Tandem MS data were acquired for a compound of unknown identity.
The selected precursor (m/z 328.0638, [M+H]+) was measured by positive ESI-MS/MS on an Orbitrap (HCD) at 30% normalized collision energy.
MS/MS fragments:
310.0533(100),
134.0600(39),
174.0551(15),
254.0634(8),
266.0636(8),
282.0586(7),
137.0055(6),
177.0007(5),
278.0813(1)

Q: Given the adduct [M+H]+, what is the neutral mass? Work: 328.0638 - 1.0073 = 327.0565 Da.
Searched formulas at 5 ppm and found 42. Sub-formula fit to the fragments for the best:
C17H13NO4S 0.0 ppm, 100%
C8H15FN5O4PS -0.4 ppm, 100%
C9H15ClFN5O3S -0.9 ppm, 97%
C10H13N7O2S2 -2.1 ppm, 92%
Tie-break: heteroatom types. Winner C17H13NO4S (0.0 ppm, RDBE 12); runner-up C8H15FN5O4PS needs more element kinds.
Fragment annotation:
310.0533 C17H12NO3S+, loss of water (H2O)
266.0636 C16H12NOS+, loss of CH2O3
254.0634 C15H12NOS+, loss of C2H2O3
174.0551 C10H8NO2+, loss of C7H6O2S
134.0600 C8H8NO+, loss of C9H6O3S
The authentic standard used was 2-[(1,2-Dihydro-4-hydroxy-1-methyl-2-oxo-3-quinolinyl)thio]benzoic acid, C17H13NO4S, SMILES Cn1c(=O)c(Sc2ccccc2C(=O)O)c(O)c2ccccc21.
